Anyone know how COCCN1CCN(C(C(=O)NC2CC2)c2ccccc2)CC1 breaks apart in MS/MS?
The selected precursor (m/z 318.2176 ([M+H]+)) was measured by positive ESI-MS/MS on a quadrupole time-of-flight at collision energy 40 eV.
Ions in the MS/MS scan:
Peak m/z | Height | Ion
:--- | :--- | :---
84.0695 | 116 | C4H8N2+
91.0555 | 470 | C7H7+
97.0770 | 517 | C5H9N2+
99.0927 | 892 | C5H11N2+
103.0554 | 285 | C8H7+
114.0922 | 166 | C6H12NO+
128.0631 | 118 | C10H8+
129.0708 | 453 | C10H9+
142.1110 | 1000 | C7H14N2O+
145.1342 | 124 | C7H17N2O+
146.0975 | 822 | C10H12N+
233.1660 | 658 | C14H21N2O+
CCS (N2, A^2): 178.2
